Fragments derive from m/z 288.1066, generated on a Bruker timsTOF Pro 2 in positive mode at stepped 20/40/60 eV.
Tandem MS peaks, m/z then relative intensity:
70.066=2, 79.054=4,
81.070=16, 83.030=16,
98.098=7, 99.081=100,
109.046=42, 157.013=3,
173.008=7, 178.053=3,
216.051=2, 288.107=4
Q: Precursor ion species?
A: [M+H]+
Q: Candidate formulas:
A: C13H18FNO3S (+0.6 ppm), C10H16F3NO5 (+4.4 ppm), C11H18ClN5S (+7.6 ppm); 31 CHNOPSFCl formulas within 10 ppm
Q: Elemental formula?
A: C13H18FNO3S
Q: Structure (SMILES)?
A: Cc1cc(F)ccc1S(=O)(=O)NC(C)C1CCCO1
